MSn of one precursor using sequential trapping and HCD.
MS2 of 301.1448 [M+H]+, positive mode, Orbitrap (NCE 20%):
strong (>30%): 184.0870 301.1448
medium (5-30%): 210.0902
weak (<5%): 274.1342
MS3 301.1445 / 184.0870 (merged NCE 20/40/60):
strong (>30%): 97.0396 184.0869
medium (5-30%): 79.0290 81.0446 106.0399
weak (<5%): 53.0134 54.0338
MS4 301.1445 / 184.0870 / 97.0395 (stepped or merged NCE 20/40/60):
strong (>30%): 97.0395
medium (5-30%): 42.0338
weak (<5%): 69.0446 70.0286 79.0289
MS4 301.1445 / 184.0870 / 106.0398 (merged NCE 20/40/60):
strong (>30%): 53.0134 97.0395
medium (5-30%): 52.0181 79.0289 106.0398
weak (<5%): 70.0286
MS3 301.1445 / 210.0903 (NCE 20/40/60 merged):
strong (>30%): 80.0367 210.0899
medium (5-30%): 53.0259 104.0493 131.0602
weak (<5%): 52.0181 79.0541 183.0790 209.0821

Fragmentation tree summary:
C19H17N4+, minus C7H7 gives C12H10N4+
Question: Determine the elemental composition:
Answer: C19H16N4
Question: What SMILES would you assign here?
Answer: c1ccc(CNc2c(-c3ccccc3)nc3ncccn23)cc1
